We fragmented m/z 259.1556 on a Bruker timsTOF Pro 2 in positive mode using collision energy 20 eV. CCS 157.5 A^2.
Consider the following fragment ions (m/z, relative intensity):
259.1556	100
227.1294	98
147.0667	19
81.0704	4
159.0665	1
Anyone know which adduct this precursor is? [M+H]+
Determine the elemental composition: C14H18N4O
Parent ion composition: C14H19N4O+
What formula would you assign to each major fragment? 227.1294 C13H15N4+, 147.0667 C7H7N4+, 81.0704 C6H9+
Structure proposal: COC1CCCCC1Nc1ccc2nccnc2n1
